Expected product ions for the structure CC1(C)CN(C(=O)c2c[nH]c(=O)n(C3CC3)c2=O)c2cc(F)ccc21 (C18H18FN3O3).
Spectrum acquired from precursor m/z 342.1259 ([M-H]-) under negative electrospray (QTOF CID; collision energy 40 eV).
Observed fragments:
122.048, 7
148.057, 6
150.044, 10
164.089, 100
179.045, 4
342.126, 32
